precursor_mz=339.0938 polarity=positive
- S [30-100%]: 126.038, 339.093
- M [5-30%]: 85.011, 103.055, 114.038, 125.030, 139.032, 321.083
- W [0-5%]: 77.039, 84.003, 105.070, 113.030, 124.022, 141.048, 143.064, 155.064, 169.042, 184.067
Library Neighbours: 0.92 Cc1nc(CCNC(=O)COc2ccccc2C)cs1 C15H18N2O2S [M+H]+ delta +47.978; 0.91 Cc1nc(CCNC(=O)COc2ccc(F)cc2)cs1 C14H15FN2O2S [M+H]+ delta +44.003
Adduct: [M+H]+
Formula: C16H19ClN2O2S
Neutral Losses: H2O (water) to 321.083
Smiles: c1(C)cc(OCC(=O)NCCc2csc(C)n2)cc(C)c1Cl
Instrument: Bruker timsTOF Pro 2
Collision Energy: stepped 20/40/60 eV
Ccs: 186.0
